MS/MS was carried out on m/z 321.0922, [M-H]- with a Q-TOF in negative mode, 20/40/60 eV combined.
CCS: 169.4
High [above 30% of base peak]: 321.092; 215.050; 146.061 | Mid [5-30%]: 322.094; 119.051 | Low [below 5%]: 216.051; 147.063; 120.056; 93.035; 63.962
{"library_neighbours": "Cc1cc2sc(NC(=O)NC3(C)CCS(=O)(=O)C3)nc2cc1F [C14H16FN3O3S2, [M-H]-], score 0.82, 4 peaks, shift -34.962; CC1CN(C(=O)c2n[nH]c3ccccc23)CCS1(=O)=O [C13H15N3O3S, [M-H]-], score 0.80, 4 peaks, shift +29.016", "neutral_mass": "322.0987", "candidate_formulas": "C7H18Cl2F2N8 (-1.5 ppm), C15H18N2O4S (+2.3 ppm), C8H13ClF2N10 (+4.2 ppm), C12H22N2O4S2 (-8.1 ppm), C8H10F4N10 (-9.7 ppm); 71 CHNOPSFCl formulas within 10 ppm", "formula": "C15H18N2O4S", "fragments": "146.061 C9H8NO-; 119.051 C8H7O-", "smiles": "O=C(NCc1cc2ccccc2o1)NCC1CCS(=O)(=O)C1", "name": "1-[(1-benzofuran-2-yl)methyl]-3-[(1,1-dioxo-1lambda6-thiolan-3-yl)methyl]urea"}
